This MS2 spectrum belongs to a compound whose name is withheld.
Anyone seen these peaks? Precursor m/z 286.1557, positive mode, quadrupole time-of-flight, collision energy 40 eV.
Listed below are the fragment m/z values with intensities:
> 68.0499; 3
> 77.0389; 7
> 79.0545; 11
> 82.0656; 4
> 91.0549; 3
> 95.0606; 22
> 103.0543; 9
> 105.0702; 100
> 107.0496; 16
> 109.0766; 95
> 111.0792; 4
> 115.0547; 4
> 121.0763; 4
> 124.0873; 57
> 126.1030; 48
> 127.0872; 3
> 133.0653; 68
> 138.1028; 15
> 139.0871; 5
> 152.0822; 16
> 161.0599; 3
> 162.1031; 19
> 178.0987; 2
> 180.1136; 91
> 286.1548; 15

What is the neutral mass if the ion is [M+H]+? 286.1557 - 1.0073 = 285.1484 Da.
formula_candidates=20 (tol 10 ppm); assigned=C16H19N3O2; error=+2.4 ppm; rdbe=9
Top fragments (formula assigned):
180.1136 C9H14N3O+, loss of C7H6O
133.0653 C9H9O+, loss of C7H11N3O
124.0873 C6H10N3+, loss of C10H10O2
109.0766 C6H9N2+, loss of C10H11NO2
105.0702 C8H9+, loss of C8H11N3O2
Substructures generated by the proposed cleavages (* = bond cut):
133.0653 *C1COc2ccccc2C1
124.0873 *Nc1c(C)nn(C)c1C
109.0766 *c1c(C)nn(C)c1C
We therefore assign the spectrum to Cc1nn(C)c(C)c1NC(=O)C1COc2ccccc2C1, a compound of formula C16H19N3O2.
